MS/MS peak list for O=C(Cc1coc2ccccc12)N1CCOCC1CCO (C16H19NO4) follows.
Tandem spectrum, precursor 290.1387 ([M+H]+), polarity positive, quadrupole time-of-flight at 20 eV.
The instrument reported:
abundant | 132.103 [C6H14NO2+] 272.128 [C16H18NO3+] 290.139 [C16H20NO4+]
less abundant | 86.060 [C4H8NO+] 114.092 [C6H12NO+] 131.050 [C9H7O+] 159.045 [C10H7O2+] 244.097 [C14H14NO3+]
low abundance | 130.051 [C5H8NO3+] 158.082 [C7H12NO3+] 202.087 [C12H12NO2+]
Collision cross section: 164.4
